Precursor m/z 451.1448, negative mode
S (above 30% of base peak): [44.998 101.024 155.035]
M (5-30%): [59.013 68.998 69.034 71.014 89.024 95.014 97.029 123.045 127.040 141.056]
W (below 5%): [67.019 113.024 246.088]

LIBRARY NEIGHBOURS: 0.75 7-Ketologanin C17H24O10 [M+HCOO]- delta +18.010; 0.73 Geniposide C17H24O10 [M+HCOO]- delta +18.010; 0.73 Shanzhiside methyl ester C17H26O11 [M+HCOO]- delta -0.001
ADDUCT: [M+HCOO]-
NEUTRAL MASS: 406.1475
FORMULA: C17H26O11
FRAGMENTS: 155.035 C7H7O4-, 101.024 C4H5O3-, 68.998 C3HO2-, 59.013 C2H3O2-, 44.998 CHO2-
DIAGNOSTIC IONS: 59.013 = acetate or sugar cross-ring ion
CLASS: Organic oxygen compounds > Organooxygen compounds > Carbohydrates and carbohydrate conjugates
GROUPS: ester; alcohol; methoxy; glycoside
NAME: Morroniside
SMILES: COC(=O)C1=COC(OC2OC(CO)C(O)C(O)C2O)C2C(C)OC(O)CC12
REPORTED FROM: Lonicera tatarica, Lonicera japonica, Cornus officinalis, Lonicera periclymenum and 4 more
INSTRUMENT: Orbitrap ID-X
COLLISION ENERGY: NCE 60%
